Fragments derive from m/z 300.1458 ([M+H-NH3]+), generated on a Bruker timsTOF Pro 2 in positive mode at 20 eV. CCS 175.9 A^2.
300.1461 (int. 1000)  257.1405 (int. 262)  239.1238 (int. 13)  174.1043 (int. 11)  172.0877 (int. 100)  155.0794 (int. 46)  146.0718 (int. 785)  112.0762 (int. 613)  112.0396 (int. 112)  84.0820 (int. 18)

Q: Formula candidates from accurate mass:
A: C15H20N6O2 (+0.9 ppm), C14H25ClN4O2 (-4.8 ppm), C10H20F4N6O (+5.1 ppm), C10H26FN4O4P (-7.9 ppm); 31 CHNOPSFCl formulas within 10 ppm
Q: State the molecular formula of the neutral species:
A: C15H20N6O2
Q: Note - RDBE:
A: 9
Q: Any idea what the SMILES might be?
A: N#Cc1ccnc(N2CCN(CCCC(=O)NC(N)=O)CC2)c1
